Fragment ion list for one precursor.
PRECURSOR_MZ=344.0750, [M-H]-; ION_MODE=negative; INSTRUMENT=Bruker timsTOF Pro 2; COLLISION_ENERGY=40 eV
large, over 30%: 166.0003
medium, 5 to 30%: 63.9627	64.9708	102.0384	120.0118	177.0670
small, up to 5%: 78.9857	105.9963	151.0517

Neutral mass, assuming [M-H]-: 344.0750 + 1.0073 = 345.0823 Da.
Within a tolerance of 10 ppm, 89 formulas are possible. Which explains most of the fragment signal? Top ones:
C11H13F2N7O2S +0.9 ppm, 100%
C13H19N3O4S2 +1.7 ppm, 100%
C8H14F3N7O3S -2.4 ppm, 100%
Equal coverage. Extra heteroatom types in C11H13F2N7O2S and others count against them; C13H19N3O4S2 stands (+1.7 ppm, RDBE 6).
Reading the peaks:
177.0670 C9H9N2O2-, loss of C4H9NO2S2
166.0003 C4H8NO2S2-, loss of C9H10N2O2
151.0517 C7H7N2O2-, loss of C6H11NO2S2
120.0118 C3H6NO2S-, loss of C10H12N2O2S
105.9963 C2H4NO2S-, loss of C11H14N2O2S
102.0384 C4H8NS-, loss of C9H10N2O4S
64.9708 HO2S-, loss of C13H17N3O2S
63.9627 O2S-, loss of C13H18N3O2S
The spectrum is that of 6-methoxy-N-[2-(thiomorpholine-4-sulfonyl)ethyl]pyridine-3-carboxamide, C13H19N3O4S2, SMILES COc1ccc(C(=O)NCCS(=O)(=O)N2CCSCC2)cn1.
